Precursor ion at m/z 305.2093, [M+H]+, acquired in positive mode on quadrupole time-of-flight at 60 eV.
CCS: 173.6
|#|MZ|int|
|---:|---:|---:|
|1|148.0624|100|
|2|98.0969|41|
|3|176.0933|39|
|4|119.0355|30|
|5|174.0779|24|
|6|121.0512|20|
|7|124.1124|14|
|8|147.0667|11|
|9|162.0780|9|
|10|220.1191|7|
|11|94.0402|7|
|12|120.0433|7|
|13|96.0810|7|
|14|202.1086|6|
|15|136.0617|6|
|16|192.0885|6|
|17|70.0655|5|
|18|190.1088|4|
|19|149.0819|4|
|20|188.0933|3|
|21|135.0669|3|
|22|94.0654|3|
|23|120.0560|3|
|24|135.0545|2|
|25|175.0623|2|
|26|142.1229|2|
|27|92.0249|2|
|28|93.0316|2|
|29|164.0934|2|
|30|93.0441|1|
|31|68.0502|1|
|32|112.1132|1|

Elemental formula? C15H24N6O. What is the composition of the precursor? C15H25N6O+. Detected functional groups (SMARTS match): alcohol, tertiary amine, piperidine, imidazole, pyrimidine. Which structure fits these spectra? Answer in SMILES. CCn1cnc2c(NCC(O)CN3CCCCC3)ncnc21.
